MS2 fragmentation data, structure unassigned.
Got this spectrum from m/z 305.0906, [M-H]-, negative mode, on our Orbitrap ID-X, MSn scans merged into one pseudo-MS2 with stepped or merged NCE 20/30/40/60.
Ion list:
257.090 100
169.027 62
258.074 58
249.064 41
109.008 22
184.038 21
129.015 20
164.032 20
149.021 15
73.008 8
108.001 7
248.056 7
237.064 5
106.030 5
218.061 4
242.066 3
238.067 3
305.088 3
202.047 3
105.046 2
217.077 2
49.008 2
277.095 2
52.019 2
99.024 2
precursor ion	C16H12F3N2O-
fragments	258.074 C15H10F2NO-; 257.090 C15H11F2N2-; 249.064 C13H8F3N2-; 169.027 C9H4F3-; 149.021 C9H3F2-; 129.015 C9H2F-; 109.008 C9H-; 73.008 C6H-
formula	C16H13F3N2O
rdbe	10
smiles	N#CC1(CC(=O)NCC#Cc2ccc(C(F)(F)F)cc2)CC1
